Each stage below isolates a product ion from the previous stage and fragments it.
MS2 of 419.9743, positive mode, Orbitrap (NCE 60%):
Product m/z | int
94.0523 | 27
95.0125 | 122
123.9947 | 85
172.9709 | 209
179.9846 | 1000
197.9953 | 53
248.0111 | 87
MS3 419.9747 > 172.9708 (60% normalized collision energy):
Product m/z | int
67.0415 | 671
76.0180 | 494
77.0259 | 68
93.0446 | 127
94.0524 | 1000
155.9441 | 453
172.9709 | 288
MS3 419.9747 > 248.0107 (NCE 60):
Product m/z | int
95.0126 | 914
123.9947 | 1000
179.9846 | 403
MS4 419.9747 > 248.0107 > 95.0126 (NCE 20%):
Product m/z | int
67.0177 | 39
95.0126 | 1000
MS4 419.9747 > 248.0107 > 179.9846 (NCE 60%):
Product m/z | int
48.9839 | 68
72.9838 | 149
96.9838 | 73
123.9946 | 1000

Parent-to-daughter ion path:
C17H12BrClN3O3+ -(C12H6ClNO3)-> C5H6BrN2+
C17H12BrClN3O3+ -(C5H5BrN2)-> C12H7ClNO3+ -(C7H4ClNO)-> C5H3O2+
C17H12BrClN3O3+ -(C5H5BrN2)-> C12H7ClNO3+ -(C4H4O)-> C8H3ClNO2+
Adduct: [M+H]+
Formula: C17H11BrClN3O3
Smiles: O=C(Nc1ccc(Cl)cc1C(=O)Nc1ccc(Br)cn1)c1ccco1
